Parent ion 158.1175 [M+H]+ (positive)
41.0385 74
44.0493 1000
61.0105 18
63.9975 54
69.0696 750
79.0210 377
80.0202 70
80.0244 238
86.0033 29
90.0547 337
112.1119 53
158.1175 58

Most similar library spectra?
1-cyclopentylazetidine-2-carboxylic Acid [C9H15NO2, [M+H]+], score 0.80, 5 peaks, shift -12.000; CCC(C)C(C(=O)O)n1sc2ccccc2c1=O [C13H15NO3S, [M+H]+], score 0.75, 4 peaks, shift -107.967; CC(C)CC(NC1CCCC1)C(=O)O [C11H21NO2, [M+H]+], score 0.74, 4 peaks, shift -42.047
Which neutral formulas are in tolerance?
C8H15NO2 (-0.4 ppm)
What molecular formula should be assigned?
C8H15NO2
Top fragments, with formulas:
112.1119 C7H14N+, 90.0547 C3H8NO2+, 69.0696 C5H9+, 44.0493 C2H6N+, 41.0385 C3H5+
Degree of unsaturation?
2
What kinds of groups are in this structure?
carboxylic acid, secondary amine
Structural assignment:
CC(NC1CCCC1)C(=O)O
Which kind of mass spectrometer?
Orbitrap ID-X
Energy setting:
30% (normalized)
